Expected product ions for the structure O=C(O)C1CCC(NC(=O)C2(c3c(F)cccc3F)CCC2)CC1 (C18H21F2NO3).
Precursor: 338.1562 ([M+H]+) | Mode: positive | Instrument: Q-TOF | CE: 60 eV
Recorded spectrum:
{"MZ": [79.0550,81.0706,126.0920,127.0360,133.0454,139.0360,153.0517,156.0622], "y": [4,7,6,100,7,7,8,3], "annotation": ["","C6H9+","C7H12NO+","C7H5F2+","","C8H5F2+","C9H7F2+","C8H8F2N+"]}
